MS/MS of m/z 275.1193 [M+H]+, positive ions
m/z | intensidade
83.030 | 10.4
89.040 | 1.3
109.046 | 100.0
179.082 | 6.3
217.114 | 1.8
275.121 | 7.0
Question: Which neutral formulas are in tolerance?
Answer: C15H15FN2O2 (+1.0 ppm), C18H14N2O (+5.1 ppm), C10H21F2O4P (-9.2 ppm); 27 CHNOPSFCl formulas within 10 ppm
Question: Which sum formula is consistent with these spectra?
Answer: C15H15FN2O2
Question: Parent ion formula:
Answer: C15H16FN2O2+
Question: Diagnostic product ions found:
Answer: 109.046 = fluorobenzyl
Question: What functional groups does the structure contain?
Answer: amide, alcohol, aniline nitrogen, benzene ring, aryl fluoride
Question: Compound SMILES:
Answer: O=C(CO)Nc1cccc(NCc2ccc(F)cc2)c1
Question: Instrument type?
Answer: Bruker timsTOF Pro 2
Question: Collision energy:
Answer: 20/40/60 eV combined
Question: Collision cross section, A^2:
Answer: 167.8
